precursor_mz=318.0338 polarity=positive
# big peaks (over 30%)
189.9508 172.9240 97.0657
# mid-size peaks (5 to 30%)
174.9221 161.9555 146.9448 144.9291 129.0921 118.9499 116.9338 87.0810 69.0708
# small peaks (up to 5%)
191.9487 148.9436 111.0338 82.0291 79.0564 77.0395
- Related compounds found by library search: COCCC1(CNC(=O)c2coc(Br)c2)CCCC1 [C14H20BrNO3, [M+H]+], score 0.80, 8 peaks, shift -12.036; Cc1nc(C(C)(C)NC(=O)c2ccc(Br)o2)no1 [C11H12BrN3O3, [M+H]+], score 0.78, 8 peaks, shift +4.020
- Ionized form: [M+H]+
- Formula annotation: C12H16BrNO4
- Write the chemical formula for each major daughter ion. 189.9508 C5H5BrNO2+, 172.9240 C5H2BrO2+, 146.9448 C4H4BrO+, 129.0921 C7H13O2+, 97.0657 C6H9O+
- Mass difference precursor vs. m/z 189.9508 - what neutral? C7H12O2
- Can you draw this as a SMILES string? COC(=O)CCC(C)(C)NC(=O)c1coc(Br)c1
- MS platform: Bruker timsTOF Pro 2
- Energy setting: 40 eV
- Collision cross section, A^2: 162.3
